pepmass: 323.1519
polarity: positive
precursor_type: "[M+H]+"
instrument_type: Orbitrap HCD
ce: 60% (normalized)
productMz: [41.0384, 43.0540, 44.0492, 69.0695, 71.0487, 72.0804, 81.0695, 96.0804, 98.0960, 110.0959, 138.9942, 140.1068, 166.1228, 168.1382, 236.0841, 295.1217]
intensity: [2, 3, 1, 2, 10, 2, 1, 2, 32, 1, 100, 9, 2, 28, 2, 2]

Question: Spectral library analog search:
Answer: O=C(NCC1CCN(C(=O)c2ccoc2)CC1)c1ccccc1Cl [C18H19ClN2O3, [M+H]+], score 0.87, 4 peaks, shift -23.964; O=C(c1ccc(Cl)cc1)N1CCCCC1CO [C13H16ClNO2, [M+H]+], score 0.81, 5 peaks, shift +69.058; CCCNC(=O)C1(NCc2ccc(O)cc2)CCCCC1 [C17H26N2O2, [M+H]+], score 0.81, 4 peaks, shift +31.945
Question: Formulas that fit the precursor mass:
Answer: C17H23ClN2O2 (-0.6 ppm), C12H20F2N4O4 (-2.0 ppm), C13H24FN2O4P (-3.6 ppm), C9H20FN8O2P (+4.8 ppm); 18 CHNOPSFCl formulas within 5 ppm
Question: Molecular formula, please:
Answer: C17H23ClN2O2
Question: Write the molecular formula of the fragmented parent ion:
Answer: C17H24ClN2O2+
Question: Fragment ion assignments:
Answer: 168.1382 C10H18NO+, 140.1068 C8H14NO+, 138.9942 C7H4ClO+, 98.0960 C6H12N+, 71.0487 C4H7O+
Question: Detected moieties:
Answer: amide; tertiary amine; benzene ring; piperidine; aryl chloride
Question: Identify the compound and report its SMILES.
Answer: O=C(NCC1CCN(C2CCOC2)CC1)c1ccccc1Cl
